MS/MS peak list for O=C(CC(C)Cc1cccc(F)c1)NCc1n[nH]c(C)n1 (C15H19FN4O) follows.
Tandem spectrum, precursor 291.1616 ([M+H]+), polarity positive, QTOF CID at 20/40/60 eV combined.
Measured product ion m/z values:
{"data": [[83.030,0.05],[84.056,0.06,"C3H6N3+"],[96.056,0.57,"C4H6N3+"],[109.045,0.65,"C7H6F+"],[113.083,1.00,"C4H9N4+"],[114.080,0.05],[146.053,0.10,"C10H7F+"],[161.076,0.08,"C11H10F+"],[179.087,0.14,"C11H12FO+"],[273.152,0.07,"C15H18FN4+"],[291.162,0.14,"C15H20FN4O+"]]}
Ion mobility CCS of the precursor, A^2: 162.3
